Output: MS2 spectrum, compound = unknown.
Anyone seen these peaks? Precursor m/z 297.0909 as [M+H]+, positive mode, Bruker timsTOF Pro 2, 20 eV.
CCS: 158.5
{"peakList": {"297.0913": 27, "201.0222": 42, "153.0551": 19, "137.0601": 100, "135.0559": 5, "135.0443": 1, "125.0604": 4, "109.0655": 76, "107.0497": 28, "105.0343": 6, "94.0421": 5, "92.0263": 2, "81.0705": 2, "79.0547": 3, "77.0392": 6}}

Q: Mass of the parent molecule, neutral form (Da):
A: 296.0831
Q: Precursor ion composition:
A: C13H17N2O4S+
Q: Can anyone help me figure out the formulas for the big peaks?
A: 201.0222 C8H9O4S+; 137.0601 C8H9O2+; 109.0655 C7H9O+; 107.0497 C7H7O+; 77.0392 C6H5+
Q: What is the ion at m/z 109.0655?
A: C7H9O+
Q: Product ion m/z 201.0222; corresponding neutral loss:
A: C5H8N2
Q: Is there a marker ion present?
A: 77.0392 = phenyl
Q: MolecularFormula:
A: C13H16N2O4S
Q: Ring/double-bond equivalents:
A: 7
Q: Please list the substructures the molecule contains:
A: methoxy, benzene ring, pyrazole
Q: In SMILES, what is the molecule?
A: COc1ccc(OC)c(S(=O)(=O)n2nc(C)cc2C)c1
Q: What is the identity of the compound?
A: 1-(2,5-dimethoxybenzenesulfonyl)-3,5-dimethyl-1H-pyrazole
